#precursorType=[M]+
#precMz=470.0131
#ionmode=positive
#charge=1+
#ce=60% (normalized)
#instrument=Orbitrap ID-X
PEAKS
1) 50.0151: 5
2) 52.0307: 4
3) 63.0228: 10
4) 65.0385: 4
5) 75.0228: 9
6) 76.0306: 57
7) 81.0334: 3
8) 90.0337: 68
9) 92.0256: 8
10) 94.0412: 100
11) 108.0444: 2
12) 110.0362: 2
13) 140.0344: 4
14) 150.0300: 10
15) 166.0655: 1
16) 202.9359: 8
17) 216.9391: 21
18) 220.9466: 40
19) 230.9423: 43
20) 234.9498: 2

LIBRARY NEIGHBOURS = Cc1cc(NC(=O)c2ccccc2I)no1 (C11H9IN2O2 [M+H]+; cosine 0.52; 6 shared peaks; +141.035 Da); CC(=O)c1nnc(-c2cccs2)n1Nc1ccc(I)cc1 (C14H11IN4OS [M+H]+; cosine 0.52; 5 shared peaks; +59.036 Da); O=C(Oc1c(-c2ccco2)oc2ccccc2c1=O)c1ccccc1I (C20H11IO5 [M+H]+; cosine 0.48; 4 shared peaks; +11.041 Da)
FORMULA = C19H13IN5O2+
FRAGMENTS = 202.9359 C6H4I+, 92.0256 C6H4O+, 90.0337 C6H4N+, 76.0306 C6H4+, 75.0228 C6H3+
SMILES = O=[N+]([O-])c1ccc(-[n+]2nc(-c3ccccc3)nn2-c2ccc(I)cc2)cc1
NAME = Iodonitrotetrazolium
